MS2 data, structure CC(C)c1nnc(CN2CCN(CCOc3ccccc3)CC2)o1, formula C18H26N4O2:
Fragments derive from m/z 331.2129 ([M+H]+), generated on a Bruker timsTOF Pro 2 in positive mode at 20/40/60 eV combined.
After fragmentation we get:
+++ over 30%: m/z 331.2136 [C18H27N4O2+]; 219.1500 [C13H19N2O+]
++ 5 to 30%: m/z 176.1076 [C11H14NO+]; 126.1158 [C7H14N2+]; 101.1078 [C5H13N2+]; 98.0843 [C5H10N2+]; 97.0890 [C6H11N+]; 97.0766 [C5H9N2+]; 70.0653 [C4H8N+]
+ up to 5%: m/z 119.0496 [C8H7O+]; 111.0921 [C6H11N2+]; 82.0651 [C5H8N+]
